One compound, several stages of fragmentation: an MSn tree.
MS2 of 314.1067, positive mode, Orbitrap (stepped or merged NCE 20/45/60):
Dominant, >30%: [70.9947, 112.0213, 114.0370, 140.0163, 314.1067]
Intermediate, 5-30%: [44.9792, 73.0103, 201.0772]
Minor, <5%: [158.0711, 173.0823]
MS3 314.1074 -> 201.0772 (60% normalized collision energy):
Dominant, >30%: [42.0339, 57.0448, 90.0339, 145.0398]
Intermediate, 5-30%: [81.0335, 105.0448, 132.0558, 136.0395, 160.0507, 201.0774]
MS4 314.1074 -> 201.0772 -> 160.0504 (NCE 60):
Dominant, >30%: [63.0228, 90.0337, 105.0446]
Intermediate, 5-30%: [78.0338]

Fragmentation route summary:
C15H16N5OS+ -(C5H7NS)-> C10H9N4O+ -(C2H3N)-> C8H6N3O+
Q: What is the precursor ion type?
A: [M+H]+
Q: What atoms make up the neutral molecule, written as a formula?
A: C15H15N5OS
Q: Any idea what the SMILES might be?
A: Cc1nc(-c2cccc(NC(=O)c3sc(C)nc3C)c2)n[nH]1
